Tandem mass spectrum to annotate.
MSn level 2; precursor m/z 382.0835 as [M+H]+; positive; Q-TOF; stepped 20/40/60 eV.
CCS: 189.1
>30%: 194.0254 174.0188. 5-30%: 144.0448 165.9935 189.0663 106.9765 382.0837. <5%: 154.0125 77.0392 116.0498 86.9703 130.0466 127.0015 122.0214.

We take [M+H]+, so the intact neutral weighs 382.0835 - 1.0073 = 381.0762 Da.
Mass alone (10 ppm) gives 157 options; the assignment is C17H14F3N3O2S, error +0.9 ppm, RDBE 11.
Here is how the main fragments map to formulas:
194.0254 C7H7F3NS+, loss of C10H8N2O2
189.0663 C10H9N2O2+, loss of C7H6F3NS
174.0188 C7H6F2NS+, loss of C10H9FN2O2
165.9935 C5H3F3NS+, loss of C12H12N2O2
144.0448 C9H6NO+, loss of C8H9F3N2OS
Observed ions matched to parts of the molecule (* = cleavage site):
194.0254 *C(CC)c1nc(C(F)(F)F)cs1
189.0663 *NC(=O)c1cc(-c2ccccc2)no1
165.9935 *C(*)c1nc(C(F)(F)F)cs1
144.0448 *c1cc(-c2ccccc2)no1
Conclusion: 3-phenyl-N-{1-[4-(trifluoromethyl)-1,3-thiazol-2-yl]propyl}-1,2-oxazole-5-carboxamide, C17H14F3N3O2S, CCC(NC(=O)c1cc(-c2ccccc2)no1)c1nc(C(F)(F)F)cs1.
